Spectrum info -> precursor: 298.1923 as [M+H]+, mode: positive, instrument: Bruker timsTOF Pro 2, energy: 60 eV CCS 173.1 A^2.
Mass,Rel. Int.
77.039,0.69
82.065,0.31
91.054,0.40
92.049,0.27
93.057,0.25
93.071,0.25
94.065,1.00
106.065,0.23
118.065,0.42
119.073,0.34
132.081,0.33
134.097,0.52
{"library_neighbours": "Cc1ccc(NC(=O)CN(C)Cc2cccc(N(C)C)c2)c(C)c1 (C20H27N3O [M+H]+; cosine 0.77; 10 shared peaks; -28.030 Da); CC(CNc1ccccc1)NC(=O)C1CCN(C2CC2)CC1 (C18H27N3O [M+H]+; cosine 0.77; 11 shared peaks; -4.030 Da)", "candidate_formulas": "C15H24FN3O2 (-0.8 ppm), C10H25ClFN7 (+2.1 ppm), C18H23N3O (+3.1 ppm), C15H27N3OS (-8.3 ppm); 14 CHNOPSFCl formulas within 10 ppm", "formula": "C18H23N3O", "diagnostic_ions": "77.039 = phenyl", "smiles": "Cn1cccc1C1CCCN1CCC(=O)Nc1ccccc1"}
